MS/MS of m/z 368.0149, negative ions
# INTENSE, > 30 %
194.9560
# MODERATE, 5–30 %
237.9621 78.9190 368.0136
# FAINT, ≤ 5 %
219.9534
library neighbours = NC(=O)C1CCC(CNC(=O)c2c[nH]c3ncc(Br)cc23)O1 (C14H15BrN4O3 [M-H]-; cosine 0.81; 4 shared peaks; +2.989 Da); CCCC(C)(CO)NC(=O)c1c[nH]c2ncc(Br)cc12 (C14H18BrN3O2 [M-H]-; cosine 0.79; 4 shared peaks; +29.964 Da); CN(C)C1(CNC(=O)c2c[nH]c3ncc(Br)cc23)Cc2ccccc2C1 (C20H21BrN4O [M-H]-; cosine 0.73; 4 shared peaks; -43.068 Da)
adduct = [M-H]-
formula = C16H12BrN5O
fragments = 237.9621 C8H5BrN3O-; 194.9560 C7H4BrN2-; 78.9190 Br-
smiles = [nH]1cc2ccc(CNC(=O)c3c[nH]c4ncc(Br)cc34)cc2n1
instrument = Bruker timsTOF Pro 2
collision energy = 40 eV
ccs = 182.7
